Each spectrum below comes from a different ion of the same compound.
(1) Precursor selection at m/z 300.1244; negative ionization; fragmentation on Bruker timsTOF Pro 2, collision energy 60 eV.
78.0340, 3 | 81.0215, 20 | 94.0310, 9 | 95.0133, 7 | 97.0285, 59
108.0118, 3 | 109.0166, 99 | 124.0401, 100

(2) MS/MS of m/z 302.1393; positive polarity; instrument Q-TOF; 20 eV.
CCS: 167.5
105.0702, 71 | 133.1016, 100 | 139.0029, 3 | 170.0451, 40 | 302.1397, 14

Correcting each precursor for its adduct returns 301.1317 from 300.1244 as [M-H]-; 301.1320 from 302.1393 as [M+H]+.
Give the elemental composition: C17H19NO4. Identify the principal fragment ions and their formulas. from the [M-H]- precursor, 124.0401 C6H6NO2-, 109.0166 C5H3NO2-, 97.0285 C5H5O2-, 95.0133 C5H3O2-, 94.0310 C5H4NO-. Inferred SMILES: Cc1ccc(CC(C)N(C)C(=O)c2ccc(C(=O)O)o2)cc1.
